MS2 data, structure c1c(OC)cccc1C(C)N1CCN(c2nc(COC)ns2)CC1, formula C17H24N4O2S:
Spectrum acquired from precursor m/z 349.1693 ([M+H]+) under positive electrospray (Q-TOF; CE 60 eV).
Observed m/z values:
data <- data.frame(m_z = c(77.038, 79.056, 82.066, 92.063, 103.055, 105.071, 119.047, 135.081, 141.069, 141.073, 165.070, 166.082, 178.074, 178.078, 179.088, 194.096),
  int = c(87, 30, 25, 12, 60, 80, 20, 34, 31, 34, 100, 40, 9, 15, 22, 16),
  label = c("C6H5+", "C6H7+", "C5H8N+", "C7H8+", "C8H7+", "C8H9+", NA, "C9H11O+", NA, NA, NA, NA, NA, NA, NA, NA))
CCS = 186.9
